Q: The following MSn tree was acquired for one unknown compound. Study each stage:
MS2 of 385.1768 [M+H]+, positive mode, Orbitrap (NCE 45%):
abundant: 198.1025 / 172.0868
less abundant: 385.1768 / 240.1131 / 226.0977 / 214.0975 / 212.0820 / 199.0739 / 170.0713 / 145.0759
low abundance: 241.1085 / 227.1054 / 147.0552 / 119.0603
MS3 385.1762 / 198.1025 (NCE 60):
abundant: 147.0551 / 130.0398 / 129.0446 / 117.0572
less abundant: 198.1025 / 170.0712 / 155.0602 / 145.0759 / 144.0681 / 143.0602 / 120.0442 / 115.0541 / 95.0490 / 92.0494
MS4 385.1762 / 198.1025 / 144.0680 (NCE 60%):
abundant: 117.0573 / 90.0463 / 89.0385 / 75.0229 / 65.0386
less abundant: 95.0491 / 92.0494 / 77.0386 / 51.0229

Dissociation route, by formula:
C22H21N6O+, minus C10H9N3O gives C12H12N3+, minus C3H4N gives C9H8N2+
{"formula": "C22H20N6O", "smiles": "c1ccccc1-c1n[nH]c(=O)cc1N1CCN(c2cnc3ccccc3n2)CC1"}
